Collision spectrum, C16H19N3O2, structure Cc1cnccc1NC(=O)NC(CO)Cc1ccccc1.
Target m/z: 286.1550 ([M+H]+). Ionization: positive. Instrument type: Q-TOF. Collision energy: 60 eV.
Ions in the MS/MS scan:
80.050:40[C5H6N+] 82.065:42 91.055:34[C7H7+] 92.050:110[C6H6N+] 93.045:82[C5H5N2+] 94.052:41[C5H6N2+] 107.061:36[C6H7N2+] 108.069:119[C6H8N2+] 109.076:999[C6H9N2+] 135.056:131[C7H7N2O+]
CCS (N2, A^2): 171.3
